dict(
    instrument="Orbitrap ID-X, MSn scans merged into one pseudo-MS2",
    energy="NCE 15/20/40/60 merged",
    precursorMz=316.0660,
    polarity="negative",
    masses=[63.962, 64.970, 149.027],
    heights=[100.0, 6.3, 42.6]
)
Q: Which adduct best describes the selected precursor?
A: [M-H]-
Q: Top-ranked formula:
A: C13H16FNO5S
Q: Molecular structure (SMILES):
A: c1ccc(C(NS(=O)(=O)CC2CCOC2)C(=O)O)c(F)c1
